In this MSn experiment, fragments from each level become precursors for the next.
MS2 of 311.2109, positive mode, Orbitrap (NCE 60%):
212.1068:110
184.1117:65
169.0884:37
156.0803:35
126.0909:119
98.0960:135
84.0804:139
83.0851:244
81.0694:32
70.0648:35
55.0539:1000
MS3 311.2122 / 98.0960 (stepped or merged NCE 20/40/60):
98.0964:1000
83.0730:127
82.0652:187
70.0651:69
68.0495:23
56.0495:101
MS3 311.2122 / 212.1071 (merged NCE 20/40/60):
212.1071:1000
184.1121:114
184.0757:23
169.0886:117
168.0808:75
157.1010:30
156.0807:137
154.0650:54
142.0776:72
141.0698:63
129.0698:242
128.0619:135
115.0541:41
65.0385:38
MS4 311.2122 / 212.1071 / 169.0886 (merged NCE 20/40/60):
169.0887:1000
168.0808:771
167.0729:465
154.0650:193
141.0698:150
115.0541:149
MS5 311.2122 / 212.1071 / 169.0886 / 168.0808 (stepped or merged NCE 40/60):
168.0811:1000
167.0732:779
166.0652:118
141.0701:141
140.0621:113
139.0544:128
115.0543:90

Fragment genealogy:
C20H27N2O+, minus C14H15NO gives C6H12N+
C20H27N2O+, minus C6H13N gives C14H14NO+, minus C2H3O gives C12H11N+, minus H gives C12H10N+
Question: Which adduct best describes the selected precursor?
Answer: [M+H]+
Question: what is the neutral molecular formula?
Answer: C20H26N2O
Question: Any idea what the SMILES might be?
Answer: c1c(-c2ccc(C)cc2)cn(CC)c1C(=O)N1CCCC(C)C1
Question: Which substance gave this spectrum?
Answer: 1-[1-ETHYL-4-(4-METHYLPHENYL)-1H-PYRROLE-2-CARBONYL]-3-METHYLPIPERIDINE
